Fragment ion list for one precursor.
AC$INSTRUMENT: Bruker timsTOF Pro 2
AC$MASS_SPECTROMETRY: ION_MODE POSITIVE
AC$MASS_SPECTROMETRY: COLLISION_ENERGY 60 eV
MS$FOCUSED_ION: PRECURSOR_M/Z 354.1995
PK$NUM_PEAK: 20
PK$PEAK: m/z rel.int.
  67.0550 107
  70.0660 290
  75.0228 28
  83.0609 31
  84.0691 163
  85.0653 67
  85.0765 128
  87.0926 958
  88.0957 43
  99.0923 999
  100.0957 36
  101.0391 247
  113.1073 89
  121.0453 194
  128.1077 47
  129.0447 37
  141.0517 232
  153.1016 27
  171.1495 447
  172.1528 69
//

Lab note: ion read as [M+H]+, so M = 354.1995 - 1.0073 = 353.1922 Da.
Candidates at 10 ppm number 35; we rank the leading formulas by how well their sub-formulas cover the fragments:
C13H23N9O3 -0.5 ppm, 97%
C18H25F2N3O2 +2.1 ppm, 97%
C14H21F2N9 +9.7 ppm, 97%
C21H24FN3O +5.3 ppm, 91%
C17H27N3O5 -8.1 ppm, 91%
No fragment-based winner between C18H25F2N3O2 and C13H23N9O3; C18H25F2N3O2 is assigned (+2.1 ppm, RDBE 7).
Fragment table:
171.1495 C9H19N2O+, loss of C9H7F2NO
141.0517 C8H7F2+, loss of C10H19N3O2
121.0453 C8H6F+, loss of C10H20FN3O2
101.0391 C8H5+, loss of C10H21F2N3O2
99.0923 C5H11N2+, loss of C13H15F2NO2
87.0926 C4H11N2+, loss of C14H15F2NO2
70.0660 C4H8N+, loss of C14H18F2N2O2
Bond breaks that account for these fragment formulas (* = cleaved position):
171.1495 *N1CCN(C2CCOCC2)CC1
141.0517 *CCc1c(F)cccc1F
87.0926 *N1CCN(*)CC1
Final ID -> N1(C2CCOCC2)CCN(C(=O)NCCc2c(F)cccc2F)CC1 | C18H25F2N3O2
